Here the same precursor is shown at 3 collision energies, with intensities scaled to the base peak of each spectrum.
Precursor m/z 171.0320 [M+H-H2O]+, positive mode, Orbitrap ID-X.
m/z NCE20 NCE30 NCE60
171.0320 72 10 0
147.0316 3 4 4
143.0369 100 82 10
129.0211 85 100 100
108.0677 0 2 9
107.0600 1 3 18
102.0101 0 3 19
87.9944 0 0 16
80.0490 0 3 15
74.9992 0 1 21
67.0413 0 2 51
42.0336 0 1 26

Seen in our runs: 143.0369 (C6H8ClN2+) tops the low-energy scan, 129.0211 (C5H6ClN2+) tops the high-energy scan.
{"fragments": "143.0369 C6H8ClN2+; 129.0211 C5H6ClN2+; 107.0600 C6H7N2+; 80.0490 C5H6N+", "formula": "C7H9ClN2O2", "smiles": "Cn1cc(Cl)c(CCC(=O)O)n1", "name": "3-(4-chloro-1-methyl-1H-pyrazol-3-yl)propanoic acid"}
